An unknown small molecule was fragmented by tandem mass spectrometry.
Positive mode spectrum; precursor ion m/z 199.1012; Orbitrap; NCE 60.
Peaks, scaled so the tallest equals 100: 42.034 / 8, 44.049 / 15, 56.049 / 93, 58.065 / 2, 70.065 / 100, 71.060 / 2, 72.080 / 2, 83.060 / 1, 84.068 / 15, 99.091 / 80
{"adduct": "[M+H]+", "formula": "C8H14N4S", "groups": "secondary amine; tertiary amine; piperazine", "name": "1-[(5-METHYL-1,3,4-THIADIAZOL-2-YL)METHYL]PIPERAZINE", "smiles": "Cc1nnc(CN2CCNCC2)s1"}
